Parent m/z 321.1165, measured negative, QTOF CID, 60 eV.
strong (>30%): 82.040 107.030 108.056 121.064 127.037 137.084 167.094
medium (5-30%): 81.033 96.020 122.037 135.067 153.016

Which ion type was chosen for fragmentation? [M-H]-. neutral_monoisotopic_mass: 322.1241. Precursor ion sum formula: C15H15F2N4O2-. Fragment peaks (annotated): 167.094 C7H11N4O-; 108.056 C5H6N3-; 82.040 C3H4N3-. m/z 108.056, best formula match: C5H6N3-. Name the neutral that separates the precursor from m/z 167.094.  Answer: C8H4F2O. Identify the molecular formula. C15H16F2N4O2. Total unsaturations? 9. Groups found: amide; benzene ring; aryl fluoride. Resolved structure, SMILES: O=C(Cc1cc(F)ccc1F)NCC1CCOC1c1ncn[nH]1. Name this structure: 2-(2,5-difluorophenyl)-N-{[(2S,3S)-2-(1H-1,2,4-triazol-5-yl)oxolan-3-yl]methyl}acetamide.
